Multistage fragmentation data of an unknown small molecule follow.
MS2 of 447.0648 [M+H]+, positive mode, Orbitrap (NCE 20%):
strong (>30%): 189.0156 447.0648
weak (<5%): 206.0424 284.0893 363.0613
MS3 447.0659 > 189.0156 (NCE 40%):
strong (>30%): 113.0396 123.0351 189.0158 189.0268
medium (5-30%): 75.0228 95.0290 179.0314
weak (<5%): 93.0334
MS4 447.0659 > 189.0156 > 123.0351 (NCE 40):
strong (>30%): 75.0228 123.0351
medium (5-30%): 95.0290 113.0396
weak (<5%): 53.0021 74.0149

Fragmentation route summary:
C18H18F3N2O4S2+ -(C10H14N2O2S2)-> C8H4F3O2+
Formula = C18H17F3N2O4S2
Smiles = O=C(c1ccc(OC(F)(F)F)cc1)N1CC2CC1CC2NS(=O)(=O)c1cccs1
